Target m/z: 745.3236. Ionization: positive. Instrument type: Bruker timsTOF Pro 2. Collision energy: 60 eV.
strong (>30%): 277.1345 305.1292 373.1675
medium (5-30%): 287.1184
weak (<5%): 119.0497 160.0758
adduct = [2M+H]+
formula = C22H20N4O2
fragments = 373.1675 C22H21N4O2+, 305.1292 C19H17N2O2+, 287.1184 C19H15N2O+, 277.1345 C18H17N2O+
smiles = O=C(c1ccc(Cn2ccnc2)cc1)N1CCC2(C1)C(=O)Nc1ccccc12
